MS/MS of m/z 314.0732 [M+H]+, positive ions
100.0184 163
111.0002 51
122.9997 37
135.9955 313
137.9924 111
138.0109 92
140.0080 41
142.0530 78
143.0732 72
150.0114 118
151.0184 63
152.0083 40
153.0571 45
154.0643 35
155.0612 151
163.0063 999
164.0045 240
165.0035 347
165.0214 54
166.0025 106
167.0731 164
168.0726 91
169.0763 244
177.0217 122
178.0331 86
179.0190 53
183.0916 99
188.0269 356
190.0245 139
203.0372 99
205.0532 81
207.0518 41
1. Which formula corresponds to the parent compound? C13H16ClN3O2S
2. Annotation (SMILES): CNS(=O)(=O)CC1CCCN1c1ccc(Cl)cc1C#N
3. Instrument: Bruker timsTOF Pro 2
4. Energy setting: 60 eV
5. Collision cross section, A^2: 165.3
